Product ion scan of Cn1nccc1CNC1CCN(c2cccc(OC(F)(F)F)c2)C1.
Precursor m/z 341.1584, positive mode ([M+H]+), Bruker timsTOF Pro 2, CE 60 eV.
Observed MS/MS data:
abundant: 83.0604 [C4H7N2+]; 95.0609 [C5H7N2+] | less abundant: 82.0652 [C5H8N+]; 95.0293; 96.0561 [C4H6N3+]; 115.0546 [C9H7+]; 142.0654 [C10H8N+]; 143.0733; 175.0370 [C8H6F3O+]; 188.0323 [C8H5F3NO+]; 228.0633 [C11H9F3NO+] | low abundance: 67.0416 [C4H5N+]; 68.0495 [C4H6N+]; 116.0505; 161.0221 [C7H4F3O+]; 189.0310; 190.0479 [C8H7F3NO+]; 230.0797 [C11H11F3NO+]
CCS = 166.0
